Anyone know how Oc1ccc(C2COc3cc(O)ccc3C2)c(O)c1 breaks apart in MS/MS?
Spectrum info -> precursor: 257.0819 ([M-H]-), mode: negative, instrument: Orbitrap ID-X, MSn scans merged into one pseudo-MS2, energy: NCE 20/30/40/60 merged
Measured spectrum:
high, 30-100%: 91.055,109.029,121.029,135.045,147.045,257.081 | mid, 5-30%: 41.003,65.040,93.035,119.050,215.071 | low, 0-5%: 67.019,97.029,108.022,133.029,148.053,173.060,213.091,239.070
